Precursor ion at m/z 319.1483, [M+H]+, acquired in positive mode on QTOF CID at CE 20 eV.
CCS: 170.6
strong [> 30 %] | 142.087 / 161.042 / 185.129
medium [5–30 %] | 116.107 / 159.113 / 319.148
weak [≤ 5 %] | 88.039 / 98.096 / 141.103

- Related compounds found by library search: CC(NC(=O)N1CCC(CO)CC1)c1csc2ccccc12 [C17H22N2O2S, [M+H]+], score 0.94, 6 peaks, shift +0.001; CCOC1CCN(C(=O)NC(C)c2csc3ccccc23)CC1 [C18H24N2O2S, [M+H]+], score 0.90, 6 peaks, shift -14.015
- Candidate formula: C17H22N2O2S
- Annotated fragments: 185.129 C9H17N2O2+; 161.042 C10H9S+; 142.087 C7H12NO2+
- In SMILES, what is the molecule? CC(NC(=O)N1CCCC(CO)C1)c1csc2ccccc12
